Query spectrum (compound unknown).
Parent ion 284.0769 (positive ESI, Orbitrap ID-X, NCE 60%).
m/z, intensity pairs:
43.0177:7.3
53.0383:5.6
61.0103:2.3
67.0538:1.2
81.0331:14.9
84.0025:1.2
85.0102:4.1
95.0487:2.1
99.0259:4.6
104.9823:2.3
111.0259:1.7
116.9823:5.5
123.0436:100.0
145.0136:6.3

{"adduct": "[M+H-H2O]+", "precursor_ion": "C13H18NO2S2+", "fragments": "145.0136 C6H9S2+; 123.0436 C7H7O2+; 116.9823 C4H5S2+; 99.0259 C5H7S+; 85.0102 C4H5S+; 81.0331 C5H5O+; 53.0383 C4H5+; 43.0177 C2H3O+", "formula": "C13H19NO3S2", "rdbe": "5", "groups": "amide; alcohol; thioether; furan", "smiles": "Cc1cc(C(=O)NCC2(O)CSCCSC2)c(C)o1"}
